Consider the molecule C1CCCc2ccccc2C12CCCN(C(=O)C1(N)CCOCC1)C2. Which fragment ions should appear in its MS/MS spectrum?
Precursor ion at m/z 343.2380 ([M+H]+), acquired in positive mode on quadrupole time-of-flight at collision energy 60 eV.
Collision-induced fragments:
70.0661,20
100.0762,100
117.0704,50
129.0703,42
131.0863,40
143.0861,20
145.1020,33
157.1020,29
CCS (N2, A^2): 181.1
